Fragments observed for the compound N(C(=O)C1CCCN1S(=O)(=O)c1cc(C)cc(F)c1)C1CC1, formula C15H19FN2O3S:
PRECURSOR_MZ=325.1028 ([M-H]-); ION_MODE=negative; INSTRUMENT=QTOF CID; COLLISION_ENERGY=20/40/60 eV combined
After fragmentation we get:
M/Z        I          Annotation
63.965     2
108.984    12
109.042    15
109.045    100        C7H6F-
173.007    98
173.011    46
